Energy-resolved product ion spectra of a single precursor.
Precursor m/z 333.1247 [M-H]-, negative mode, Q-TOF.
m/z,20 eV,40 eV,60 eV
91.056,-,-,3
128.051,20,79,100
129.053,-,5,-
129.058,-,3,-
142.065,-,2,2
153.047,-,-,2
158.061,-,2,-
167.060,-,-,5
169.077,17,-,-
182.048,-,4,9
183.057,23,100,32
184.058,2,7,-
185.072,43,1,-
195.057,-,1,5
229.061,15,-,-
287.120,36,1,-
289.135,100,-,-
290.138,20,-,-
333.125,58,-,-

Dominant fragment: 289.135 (C19H17N2O-) at low energy, 128.051 (C9H6N-) at high energy.
1. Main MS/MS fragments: 289.135 C19H17N2O-; 287.120 C19H15N2O-; 229.061 C12H9N2O3-; 185.072 C11H9N2O-; 183.057 C11H7N2O-; 169.077 C11H9N2-; 128.051 C9H6N-
2. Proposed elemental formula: C20H18N2O3
3. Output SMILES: c12cccc(C(=O)N(CCc3ccccc3)CC(=O)O)c1ccnc2
4. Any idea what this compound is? 2-[1-(isoquinolin-5-yl)-N-(2-phenylethyl)formamido]acetic acid
